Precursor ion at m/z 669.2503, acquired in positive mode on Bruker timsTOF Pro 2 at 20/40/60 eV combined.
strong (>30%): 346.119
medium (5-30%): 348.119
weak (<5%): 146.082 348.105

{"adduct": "[2M+Na]+", "formula": "C15H21N3O3S", "smiles": "O=S(=O)(Nc1cc(CO)ccc1C)c1cn(C(C)CC)cn1"}
